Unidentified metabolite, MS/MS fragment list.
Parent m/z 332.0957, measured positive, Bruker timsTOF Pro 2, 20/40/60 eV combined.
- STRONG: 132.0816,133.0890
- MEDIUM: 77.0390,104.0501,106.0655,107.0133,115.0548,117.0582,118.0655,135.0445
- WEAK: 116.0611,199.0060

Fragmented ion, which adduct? [M+H]+
Q: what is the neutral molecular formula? C17H17NO4S
What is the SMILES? c1(N(CC=C)S(=O)(=O)c2ccc3c(c2)OCCO3)ccccc1
